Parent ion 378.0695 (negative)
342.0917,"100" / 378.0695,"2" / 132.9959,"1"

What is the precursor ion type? [M+Cl]-
Neutral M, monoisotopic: 343.0991
Candidate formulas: C25H13NO (+1.1 ppm), C17H17N3O3S (+3.0 ppm), C15H14FN7S (-4.2 ppm); 36 CHNOPSFCl formulas within 5 ppm
Molecular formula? C17H17N3O3S
What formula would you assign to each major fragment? 342.0917 C17H16N3O3S-
Equivalents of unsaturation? 11
Putative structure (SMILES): CS(=O)(=O)CCC(=O)Nc1ccc(-n2cnc3ccccc32)cc1
MS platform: Orbitrap ID-X
Which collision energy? NCE 15%
